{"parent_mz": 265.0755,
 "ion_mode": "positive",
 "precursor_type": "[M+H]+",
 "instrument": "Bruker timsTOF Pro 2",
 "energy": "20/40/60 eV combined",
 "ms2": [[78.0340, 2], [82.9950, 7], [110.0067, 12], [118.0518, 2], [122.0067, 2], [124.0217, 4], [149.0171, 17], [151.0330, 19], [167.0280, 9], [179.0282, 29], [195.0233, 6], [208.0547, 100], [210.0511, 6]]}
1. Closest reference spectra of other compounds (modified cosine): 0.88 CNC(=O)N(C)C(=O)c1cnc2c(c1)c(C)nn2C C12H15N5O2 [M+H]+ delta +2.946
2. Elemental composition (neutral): C11H12N4O2S
3. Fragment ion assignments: 208.0547 C9H10N3OS+; 179.0282 C8H7N2OS+; 151.0330 C7H7N2S+; 149.0171 C7H5N2S+
4. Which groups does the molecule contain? amide; imide; urea; pyridine
5. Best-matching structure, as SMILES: CNC(=O)N(C)C(=O)c1cnc2snc(C)c2c1
